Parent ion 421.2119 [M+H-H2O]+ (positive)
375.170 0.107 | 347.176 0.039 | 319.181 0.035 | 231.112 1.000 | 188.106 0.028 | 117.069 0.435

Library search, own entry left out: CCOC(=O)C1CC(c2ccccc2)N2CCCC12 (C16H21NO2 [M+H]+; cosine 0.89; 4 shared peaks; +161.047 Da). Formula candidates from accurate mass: C15H28F2N8O5 (+0.3 ppm), C14H34F3N6O2PS (-0.4 ppm), C25H30N2O5 (-0.6 ppm), C20H30F4N2O4 (+2.3 ppm); 67 CHNOPSFCl formulas within 5 ppm. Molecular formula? C25H30N2O5. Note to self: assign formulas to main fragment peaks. 375.170 C23H23N2O3+, 231.112 C13H15N2O2+, 117.069 C9H9+. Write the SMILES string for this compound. OC(=O)C1Cc2ccccc2CN1C(=O)C(C)NC(CCc1ccccc1)C(=O)OCC. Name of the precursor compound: quinapril. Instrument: Orbitrap ID-X. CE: NCE 20.
